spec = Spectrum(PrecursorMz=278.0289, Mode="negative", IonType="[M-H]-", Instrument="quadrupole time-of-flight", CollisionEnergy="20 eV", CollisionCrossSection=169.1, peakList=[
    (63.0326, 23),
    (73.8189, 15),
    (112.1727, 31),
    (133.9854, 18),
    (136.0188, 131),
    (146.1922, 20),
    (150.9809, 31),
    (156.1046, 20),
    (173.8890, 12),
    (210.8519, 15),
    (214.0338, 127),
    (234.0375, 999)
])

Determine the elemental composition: C13H10FNO3S. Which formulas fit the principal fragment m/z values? 234.0375 C12H9FNOS-. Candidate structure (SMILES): O=C(Cc1ccsc1)Nc1ccc(F)c(C(=O)O)c1.
